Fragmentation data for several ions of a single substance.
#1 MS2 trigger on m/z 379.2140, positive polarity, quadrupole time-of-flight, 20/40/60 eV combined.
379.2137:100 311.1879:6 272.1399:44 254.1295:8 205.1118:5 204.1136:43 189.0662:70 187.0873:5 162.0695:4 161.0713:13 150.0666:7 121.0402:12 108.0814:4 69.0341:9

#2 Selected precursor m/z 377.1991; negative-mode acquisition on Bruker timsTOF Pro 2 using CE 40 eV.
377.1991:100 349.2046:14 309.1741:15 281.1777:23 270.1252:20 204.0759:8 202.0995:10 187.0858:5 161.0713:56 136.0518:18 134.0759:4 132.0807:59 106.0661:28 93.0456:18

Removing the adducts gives 378.2067 from 379.2140 as [M+H]+; 378.2064 from 377.1991 as [M-H]-.
Question: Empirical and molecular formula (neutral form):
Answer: C22H26N4O2
Question: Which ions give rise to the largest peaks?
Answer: from the [M+H]+ precursor, 272.1399 C15H18N3O2+; 204.1136 C11H14N3O+; 189.0662 C10H9N2O2+; 161.0713 C9H9N2O+; 121.0402 C6H5N2O+
Question: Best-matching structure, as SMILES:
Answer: Cc1cccc(NC2CCN(C(=O)c3ccnc(NC(=O)C4CC4)c3)CC2)c1
